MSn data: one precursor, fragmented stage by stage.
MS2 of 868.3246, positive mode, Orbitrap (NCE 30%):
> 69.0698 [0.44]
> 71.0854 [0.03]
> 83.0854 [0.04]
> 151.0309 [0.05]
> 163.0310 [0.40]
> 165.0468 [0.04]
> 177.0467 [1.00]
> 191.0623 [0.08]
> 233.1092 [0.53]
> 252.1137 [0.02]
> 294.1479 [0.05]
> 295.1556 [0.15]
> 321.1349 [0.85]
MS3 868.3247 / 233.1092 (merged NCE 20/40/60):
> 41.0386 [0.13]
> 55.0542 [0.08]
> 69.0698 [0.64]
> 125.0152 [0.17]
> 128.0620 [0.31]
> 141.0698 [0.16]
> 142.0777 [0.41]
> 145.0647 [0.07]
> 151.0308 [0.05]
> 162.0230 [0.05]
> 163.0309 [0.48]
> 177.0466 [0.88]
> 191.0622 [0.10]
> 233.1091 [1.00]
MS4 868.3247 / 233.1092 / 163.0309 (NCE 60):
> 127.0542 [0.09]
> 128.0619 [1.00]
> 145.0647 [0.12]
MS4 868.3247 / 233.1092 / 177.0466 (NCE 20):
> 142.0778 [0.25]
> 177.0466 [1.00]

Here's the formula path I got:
C45H51ClN7O7S+, minus C30H33N7O7S gives C15H18Cl+, minus C4H8 gives C11H10Cl+
1. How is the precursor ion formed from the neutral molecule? [M+H]+
2. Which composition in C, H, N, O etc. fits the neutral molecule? C45H50ClN7O7S
3. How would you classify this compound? Organoheterocyclic compounds > Diazinanes > Piperazines
4. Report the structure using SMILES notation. c1c(S(=O)(=O)NC(=O)c2ccc(N3CCN(CC4=C(c5ccc(Cl)cc5)CC(C)(C)CC4)CC3)cc2Oc2cnc3[nH]ccc3c2)ccc(NCC2CCOCC2)c1[N+](=O)[O-]
5. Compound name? Venetoclax
